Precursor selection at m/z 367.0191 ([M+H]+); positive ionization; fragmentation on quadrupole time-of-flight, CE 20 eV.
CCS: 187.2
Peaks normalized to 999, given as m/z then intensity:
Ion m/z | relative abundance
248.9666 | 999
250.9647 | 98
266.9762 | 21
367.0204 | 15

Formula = C17H11BrN4O
Smiles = N#Cc1ccc(NC(=O)c2ccn(-c3cccc(Br)c3)n2)cc1
